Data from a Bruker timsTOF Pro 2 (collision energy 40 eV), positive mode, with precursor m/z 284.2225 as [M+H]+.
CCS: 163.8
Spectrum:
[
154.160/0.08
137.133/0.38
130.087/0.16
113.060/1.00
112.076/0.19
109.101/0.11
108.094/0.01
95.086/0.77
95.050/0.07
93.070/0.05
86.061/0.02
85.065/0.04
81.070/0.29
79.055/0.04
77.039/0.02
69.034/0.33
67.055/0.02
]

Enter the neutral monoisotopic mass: 283.2147
Calculated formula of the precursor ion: C16H30NO3+
Assign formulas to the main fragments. 137.133 C10H17+; 113.060 C6H9O2+; 95.086 C7H11+; 81.070 C6H9+; 69.034 C4H5O+
To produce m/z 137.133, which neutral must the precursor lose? C6H13NO3
Proposed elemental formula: C16H29NO3
Which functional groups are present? amide, alcohol
SMILES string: CC1CC(C)(C)CC(CO)(NC(=O)C2CCOC2C)C1
Name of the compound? N-[1-(hydroxymethyl)-3,3,5-trimethylcyclohexyl]-2-methyloxolane-3-carboxamide
